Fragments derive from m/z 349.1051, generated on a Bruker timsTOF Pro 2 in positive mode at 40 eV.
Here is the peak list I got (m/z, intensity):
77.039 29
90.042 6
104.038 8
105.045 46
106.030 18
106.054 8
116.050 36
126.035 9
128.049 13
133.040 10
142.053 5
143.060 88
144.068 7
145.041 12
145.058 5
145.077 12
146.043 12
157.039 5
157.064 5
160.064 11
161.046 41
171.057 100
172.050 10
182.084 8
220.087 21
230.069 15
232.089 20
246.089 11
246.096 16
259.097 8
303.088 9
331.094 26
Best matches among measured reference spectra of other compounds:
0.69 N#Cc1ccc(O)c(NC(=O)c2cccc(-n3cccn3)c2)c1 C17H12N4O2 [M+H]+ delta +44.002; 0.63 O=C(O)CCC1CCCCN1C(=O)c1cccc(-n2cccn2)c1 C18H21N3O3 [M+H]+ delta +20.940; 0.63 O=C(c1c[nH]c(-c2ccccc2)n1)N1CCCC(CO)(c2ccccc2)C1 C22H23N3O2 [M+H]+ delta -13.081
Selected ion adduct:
[M+H]+
What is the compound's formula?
C17H12N6O3
Which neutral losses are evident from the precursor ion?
H2O (water) to 331.094
2D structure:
O=C(O)c1cc(C(=O)Nc2ccc3[nH]nnc3c2)n(-c2ccccc2)n1
Compound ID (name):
5-[(1H-1,2,3-benzotriazol-5-yl)carbamoyl]-1-phenyl-1H-pyrazole-3-carboxylic acid
